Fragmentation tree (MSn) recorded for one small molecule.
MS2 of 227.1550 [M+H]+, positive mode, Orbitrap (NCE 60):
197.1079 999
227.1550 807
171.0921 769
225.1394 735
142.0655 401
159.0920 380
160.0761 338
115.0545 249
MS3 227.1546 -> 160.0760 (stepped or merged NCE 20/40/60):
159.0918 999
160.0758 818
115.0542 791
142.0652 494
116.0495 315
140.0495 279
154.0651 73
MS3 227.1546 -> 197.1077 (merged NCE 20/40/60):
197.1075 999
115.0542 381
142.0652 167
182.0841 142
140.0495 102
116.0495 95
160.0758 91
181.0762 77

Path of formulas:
C15H19N2+ -(C2H6)-> C13H13N2+
Question: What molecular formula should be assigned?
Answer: C15H18N2
Question: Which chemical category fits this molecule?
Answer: Organoheterocyclic compounds > Quinolines and derivatives > Aminoquinolines and derivatives
Question: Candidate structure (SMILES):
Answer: Cc1cc(N2CCCCC2)nc2ccccc12
